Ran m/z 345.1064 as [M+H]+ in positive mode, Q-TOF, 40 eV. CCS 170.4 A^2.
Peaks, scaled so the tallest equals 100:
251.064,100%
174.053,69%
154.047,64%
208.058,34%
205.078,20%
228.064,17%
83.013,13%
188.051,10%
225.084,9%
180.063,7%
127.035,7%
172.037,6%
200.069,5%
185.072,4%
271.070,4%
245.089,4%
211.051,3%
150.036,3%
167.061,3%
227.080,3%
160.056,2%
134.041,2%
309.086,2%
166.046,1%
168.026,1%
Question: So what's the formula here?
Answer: C15H15F3N2O4
Question: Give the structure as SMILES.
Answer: CC(C(=O)O)C(=O)NC1CCN(c2ccccc2C(F)(F)F)C1=O
